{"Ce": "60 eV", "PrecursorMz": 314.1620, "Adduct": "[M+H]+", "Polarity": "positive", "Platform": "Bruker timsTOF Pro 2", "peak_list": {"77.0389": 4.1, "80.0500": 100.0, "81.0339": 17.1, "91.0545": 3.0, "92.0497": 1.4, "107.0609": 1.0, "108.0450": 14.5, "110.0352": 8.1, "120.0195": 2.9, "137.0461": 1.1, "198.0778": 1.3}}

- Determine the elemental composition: C16H19N5O2
- Groups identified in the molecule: pyridine; pyrazole; pyrimidine
- What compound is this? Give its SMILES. CCOc1cccc(Cn2cnc3c(cnn3C(C)C)c2=O)n1
